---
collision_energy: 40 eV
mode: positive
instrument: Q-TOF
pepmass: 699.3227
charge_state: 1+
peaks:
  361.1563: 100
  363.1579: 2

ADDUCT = [2M+Na]+
NEUTRAL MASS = 338.1664
FORMULA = C17H26N2O3S
PRECURSOR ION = C34H52N4NaO6S2+
